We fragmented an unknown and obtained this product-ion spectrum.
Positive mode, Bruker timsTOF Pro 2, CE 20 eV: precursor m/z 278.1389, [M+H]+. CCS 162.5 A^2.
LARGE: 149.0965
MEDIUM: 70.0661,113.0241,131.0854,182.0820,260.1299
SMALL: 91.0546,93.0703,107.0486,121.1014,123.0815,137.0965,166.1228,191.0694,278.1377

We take [M+H]+, so the intact neutral weighs 278.1389 - 1.0073 = 277.1316 Da.
Against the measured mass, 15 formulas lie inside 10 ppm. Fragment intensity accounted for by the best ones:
C15H19NO4 +0.8 ppm, 100%
C13H21F2NOS +1.6 ppm, 95%
C9H20N5O3P +4.5 ppm, 100%
C8H16FN7O3 +6.3 ppm, 95%
C13H16FN5O -8.2 ppm, 88%
Tied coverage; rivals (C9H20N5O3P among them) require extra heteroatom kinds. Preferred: C15H19NO4, +0.8 ppm, RDBE 7.
Annotated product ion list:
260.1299 C15H18NO3+, loss of water (H2O)
182.0820 C9H12NO3+, loss of C6H8O
166.1228 C10H16NO+, loss of C5H4O3
149.0965 C10H13O+, loss of C5H7NO3
131.0854 C10H11+, loss of C5H9NO4
113.0241 C5H5O3+, loss of C10H15NO
70.0661 C4H8N+, loss of C11H12O4; pyrrolinium (proline/pyrrolidine immonium)
Fragment-to-structure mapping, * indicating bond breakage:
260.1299 *C(=O)C1CC1C(=O)N1CCCC1c1ccc(CC)o1
182.0820 *C1CCCN1C(=O)C1CC1C(=O)O
166.1228 *N1CCCC1c1ccc(CC)o1
149.0965 *CCCC(*)c1ccc(CC)o1
Solution: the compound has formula C15H19NO4 and SMILES C(=O)(C1CC1C(=O)O)N1CCCC1c1ccc(CC)o1.
